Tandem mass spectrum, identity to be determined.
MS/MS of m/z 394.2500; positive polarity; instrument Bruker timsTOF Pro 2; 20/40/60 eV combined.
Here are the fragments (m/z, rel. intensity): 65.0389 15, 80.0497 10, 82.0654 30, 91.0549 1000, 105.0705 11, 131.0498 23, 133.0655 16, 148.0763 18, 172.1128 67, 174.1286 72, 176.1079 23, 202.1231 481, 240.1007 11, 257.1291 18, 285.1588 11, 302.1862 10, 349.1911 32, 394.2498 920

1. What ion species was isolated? [M+H]+
2. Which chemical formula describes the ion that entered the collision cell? C24H32N3O2+
3. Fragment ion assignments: 202.1231 C13H16NO+, 174.1286 C12H16N+, 91.0549 C7H7+
4. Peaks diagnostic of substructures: 91.0549 = benzyl/tropylium
5. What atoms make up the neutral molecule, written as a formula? C24H31N3O2
6. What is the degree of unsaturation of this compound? 11
7. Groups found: amide; tertiary amine; benzene ring; piperidine
8. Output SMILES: CN(C)C(=O)c1cccc(CCNC(=O)C2CCN(Cc3ccccc3)CC2)c1
9. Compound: 1-benzyl-N-{2-[3-(dimethylcarbamoyl)phenyl]ethyl}piperidine-4-carboxamide
